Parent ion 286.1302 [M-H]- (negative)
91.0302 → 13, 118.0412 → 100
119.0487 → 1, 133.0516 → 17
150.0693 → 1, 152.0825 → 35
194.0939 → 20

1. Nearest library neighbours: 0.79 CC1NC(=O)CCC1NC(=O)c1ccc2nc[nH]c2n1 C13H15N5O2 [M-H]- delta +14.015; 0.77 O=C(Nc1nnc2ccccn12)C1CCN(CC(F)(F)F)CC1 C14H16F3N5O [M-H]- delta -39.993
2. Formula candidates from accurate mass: C9H17F4N5O (+1.9 ppm), C14H17N5O2 (-2.6 ppm), C9H20F3N5S (-5.8 ppm), C13H22ClN3O2 (-9.0 ppm); 18 CHNOPSFCl formulas within 10 ppm
3. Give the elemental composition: C14H17N5O2
4. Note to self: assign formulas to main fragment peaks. 133.0516 C6H5N4-, 118.0412 C6H4N3-
5. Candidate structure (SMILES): C1CN(C(C)=O)CCC1C(=O)Nc1nnc2ccccn12
6. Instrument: Bruker timsTOF Pro 2
7. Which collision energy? 60 eV
8. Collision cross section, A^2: 171.3
